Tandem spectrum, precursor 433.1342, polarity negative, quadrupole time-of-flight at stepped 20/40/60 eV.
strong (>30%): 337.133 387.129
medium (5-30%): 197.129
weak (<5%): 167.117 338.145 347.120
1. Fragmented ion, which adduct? [M+HCOO]-
2. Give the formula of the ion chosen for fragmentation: C19H24ClF2N2O5-
3. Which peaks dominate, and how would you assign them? 387.129 C18H22ClF2N2O3-; 337.133 C17H22ClN2O3-; 197.129 C10H17N2O2-
4. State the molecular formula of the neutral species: C18H23ClF2N2O3
5. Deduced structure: O=C(NCc1cc(Cl)ccc1OC(F)F)C1COCCN1C1CCCC1
